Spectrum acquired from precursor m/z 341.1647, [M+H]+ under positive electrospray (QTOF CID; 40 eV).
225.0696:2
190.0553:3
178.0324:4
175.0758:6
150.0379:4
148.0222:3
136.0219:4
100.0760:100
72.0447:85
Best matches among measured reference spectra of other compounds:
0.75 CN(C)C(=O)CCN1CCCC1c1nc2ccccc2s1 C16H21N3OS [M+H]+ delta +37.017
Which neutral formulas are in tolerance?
C15H24N4O3S (+1.5 ppm), C17H25ClF4 (-2.0 ppm), C13H26FN2O5P (+3.2 ppm), C10H25ClN8OS (+4.0 ppm), C11H26ClN6O2P (+9.1 ppm); 46 CHNOPSFCl formulas within 10 ppm
Top-ranked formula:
C15H24N4O3S
Main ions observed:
136.0219 C7H6NS+; 100.0760 C5H10NO+; 72.0447 C3H6NO+
Proposed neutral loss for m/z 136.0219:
C8H19N3O3
Sum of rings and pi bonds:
6
Translate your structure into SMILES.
S(N)(=O)(=O)c1ccccc1N1CCN(C(=O)N(CC)CC)CC1
What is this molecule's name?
N,N-diethyl-4-(2-sulfamoylphenyl)piperazine-1-carboxamide
